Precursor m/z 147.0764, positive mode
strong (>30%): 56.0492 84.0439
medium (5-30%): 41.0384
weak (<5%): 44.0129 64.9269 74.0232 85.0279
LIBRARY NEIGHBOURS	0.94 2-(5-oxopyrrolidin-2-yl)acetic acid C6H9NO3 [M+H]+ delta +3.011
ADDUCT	[M+H]+
FORMULA	C5H10N2O3
FRAGMENTS	84.0439 C4H6NO+; 56.0492 C3H6N+; 44.0129 CH2NO+; 41.0384 C3H5+
CLASS	Carboxylic acids and derivatives / Amino acids, peptides, and analogues
NP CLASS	Amino acids and Peptides; Small peptides; Aminoacids
NAME	glutamine
SMILES	NC(=O)CCC(N)C(=O)O
REPORTED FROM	Caenorhabditis elegans, Homo sapiens and 9 more
INSTRUMENT	Orbitrap ID-X
COLLISION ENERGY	60% (normalized)
